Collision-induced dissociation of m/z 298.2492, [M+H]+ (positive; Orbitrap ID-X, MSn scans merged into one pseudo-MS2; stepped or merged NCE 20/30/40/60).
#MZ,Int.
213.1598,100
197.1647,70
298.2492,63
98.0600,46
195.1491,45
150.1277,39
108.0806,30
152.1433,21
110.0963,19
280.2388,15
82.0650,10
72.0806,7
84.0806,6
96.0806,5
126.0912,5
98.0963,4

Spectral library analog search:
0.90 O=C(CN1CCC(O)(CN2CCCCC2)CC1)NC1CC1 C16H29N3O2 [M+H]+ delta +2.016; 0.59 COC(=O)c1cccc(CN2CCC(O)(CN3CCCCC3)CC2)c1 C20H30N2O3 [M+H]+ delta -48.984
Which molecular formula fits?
C16H31N3O2
Annotate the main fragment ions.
213.1598 C11H21N2O2+; 197.1647 C11H21N2O+; 98.0600 C5H8NO+
Any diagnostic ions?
84.0806 = tetrahydropyridinium (piperidine type)
SMILES:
CC(C)NC(=O)CN1CCC(O)(CN2CCCCC2)CC1
